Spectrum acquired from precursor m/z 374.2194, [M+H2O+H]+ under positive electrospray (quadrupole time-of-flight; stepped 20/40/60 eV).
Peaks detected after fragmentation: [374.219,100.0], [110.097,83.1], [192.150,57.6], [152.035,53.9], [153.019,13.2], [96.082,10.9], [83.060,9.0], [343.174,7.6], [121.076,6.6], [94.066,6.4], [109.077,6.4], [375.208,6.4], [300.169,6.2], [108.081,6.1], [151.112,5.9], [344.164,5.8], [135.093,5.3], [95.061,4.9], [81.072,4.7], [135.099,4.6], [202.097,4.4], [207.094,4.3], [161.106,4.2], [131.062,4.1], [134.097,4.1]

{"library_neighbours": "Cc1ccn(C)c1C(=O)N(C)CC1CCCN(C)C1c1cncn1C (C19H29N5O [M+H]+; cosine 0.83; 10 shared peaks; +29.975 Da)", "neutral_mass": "355.2008", "formula": "C19H25N5O2", "fragments": "192.150 C11H18N3+, 121.076 C7H9N2+, 110.097 C7H12N+, 109.077 C6H9N2+, 108.081 C7H10N+, 96.082 C6H10N+, 94.066 C6H8N+, 83.060 C4H7N2+", "groups": "amide; tertiary amine; nitrile; piperidine; furan; imidazole", "smiles": "Cc1oc(C#N)cc1C(=O)N(C)CC1CCCN(C)C1c1cncn1C"}
